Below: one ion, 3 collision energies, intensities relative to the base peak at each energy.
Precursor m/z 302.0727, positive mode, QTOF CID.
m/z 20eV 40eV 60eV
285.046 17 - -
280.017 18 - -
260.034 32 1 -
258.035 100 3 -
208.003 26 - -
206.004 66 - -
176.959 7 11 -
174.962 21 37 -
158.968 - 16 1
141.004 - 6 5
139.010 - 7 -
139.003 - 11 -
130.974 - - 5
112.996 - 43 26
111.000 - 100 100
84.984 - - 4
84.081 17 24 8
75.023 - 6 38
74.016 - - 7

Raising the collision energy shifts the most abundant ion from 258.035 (C11H13ClNO2S+) to 111.000 (C6H4Cl+).
1. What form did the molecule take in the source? [M+NH4]+
2. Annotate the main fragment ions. 285.046 C12H14ClN2O2S+, 258.035 C11H13ClNO2S+, 206.004 C7H9ClNO2S+, 174.962 C6H4ClO2S+, 158.968 C6H4ClOS+, 111.000 C6H4Cl+, 84.081 C5H10N+, 75.023 C6H3+
3. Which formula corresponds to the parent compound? C12H13ClN2O2S
4. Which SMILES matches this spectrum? CN(C1(C#N)CCC1)S(=O)(=O)c1ccccc1Cl
5. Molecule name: 2-chloro-N-(1-cyanocyclobutyl)-N-methylbenzene-1-sulfonamide
